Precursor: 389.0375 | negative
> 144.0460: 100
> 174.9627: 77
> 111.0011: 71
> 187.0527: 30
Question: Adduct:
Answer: [M-H]-
Question: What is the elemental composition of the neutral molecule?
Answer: C18H15ClN2O4S
Question: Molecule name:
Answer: N-[2-(4-chlorobenzenesulfonyl)ethyl]-1-oxo-1,2-dihydroisoquinoline-3-carboxamide
Question: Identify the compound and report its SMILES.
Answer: O=C(NCCS(=O)(=O)c1ccc(Cl)cc1)c1cc2ccccc2c(=O)[nH]1
Question: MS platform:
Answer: Bruker timsTOF Pro 2
Question: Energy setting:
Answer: 40 eV
Question: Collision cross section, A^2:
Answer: 179.0
